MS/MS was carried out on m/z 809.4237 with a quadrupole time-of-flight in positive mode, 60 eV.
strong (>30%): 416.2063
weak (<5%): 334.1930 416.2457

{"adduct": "[2M+Na]+", "formula": "C22H27N5O2", "fragments": "416.2063 C22H27N5NaO2+"}
